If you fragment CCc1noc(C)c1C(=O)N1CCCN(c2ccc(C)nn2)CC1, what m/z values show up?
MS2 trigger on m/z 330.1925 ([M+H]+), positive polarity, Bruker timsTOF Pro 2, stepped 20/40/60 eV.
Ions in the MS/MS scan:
68.0130 16 C3H2NO+
96.0446 22 C5H6NO+
122.0717 4 C6H8N3+
136.0868 5 C7H10N3+
138.0553 21 C7H8NO2+
148.0871 2 C8H10N3+
150.1028 9 C8H12N3+
193.1452 15 C10H17N4+
219.1239 4 C11H15N4O+
330.1932 100 C17H24N5O2+
Ion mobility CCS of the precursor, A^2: 172.7
